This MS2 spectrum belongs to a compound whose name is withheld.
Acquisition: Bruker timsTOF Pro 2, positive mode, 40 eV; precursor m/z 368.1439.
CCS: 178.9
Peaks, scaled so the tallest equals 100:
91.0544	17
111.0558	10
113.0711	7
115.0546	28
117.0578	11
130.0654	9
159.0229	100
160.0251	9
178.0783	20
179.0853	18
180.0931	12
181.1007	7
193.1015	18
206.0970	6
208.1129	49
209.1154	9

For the [M+H]+ case the neutral comes to 368.1439 - 1.0073 = 367.1366 Da.
Even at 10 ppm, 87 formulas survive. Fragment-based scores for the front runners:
C15H16F3N7O -0.6 ppm, 100%
C18H15F2N7 +2.5 ppm, 97%
C20H21N3O2S +3.2 ppm, 100%
Fragment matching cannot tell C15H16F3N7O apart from C20H21N3O2S; the correct formula is C20H21N3O2S (+3.2 ppm, RDBE 12).
Assigned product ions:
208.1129 C15H14N+, loss of C5H8N2O2S
193.1015 C15H13+, loss of C5H9N3O2S
180.0931 C14H12+, loss of C6H10N3O2S
179.0853 C14H11+, loss of C6H11N3O2S
178.0783 C14H10+, loss of C6H12N3O2S
130.0654 C9H8N+, loss of C11H14N2O2S
117.0578 C8H7N+, loss of C12H15N2O2S
115.0546 C9H7+, loss of C11H15N3O2S
91.0544 C7H7+, loss of C13H15N3O2S; benzyl/tropylium
Here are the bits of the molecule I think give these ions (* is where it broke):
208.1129 *N1Cc2ccccc2C(c2ccccc2)C1
193.1015 *Cc1ccccc1C(C*)c1ccccc1
130.0654 *C1CN(*)Cc2ccccc21
The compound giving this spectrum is 2-[(1,3-dimethyl-1H-pyrazol-4-yl)sulfonyl]-4-phenyl-1,2,3,4-tetrahydroisoquinoline, C20H21N3O2S, SMILES Cc1nn(C)cc1S(=O)(=O)N1Cc2ccccc2C(c2ccccc2)C1.
